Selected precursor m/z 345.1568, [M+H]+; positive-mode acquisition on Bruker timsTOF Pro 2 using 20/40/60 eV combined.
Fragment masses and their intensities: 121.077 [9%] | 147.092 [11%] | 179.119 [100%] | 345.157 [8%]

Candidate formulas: C12H23F3N4O2S (+0.4 ppm), C15H25FN4S2 (-2.7 ppm), C17H20N4O4 (+3.1 ppm), C17H21ClN6 (-6.1 ppm), C10H25N4O7P (+10.0 ppm); 61 CHNOPSFCl formulas within 10 ppm. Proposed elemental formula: C17H20N4O4. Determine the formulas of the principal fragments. 179.119 C10H15N2O+; 147.092 C9H11N2+; 121.077 C7H9N2+. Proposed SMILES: COCCn1cc2c(n1)C(NC(=O)c1cncc(C(=O)O)c1)CCC2.
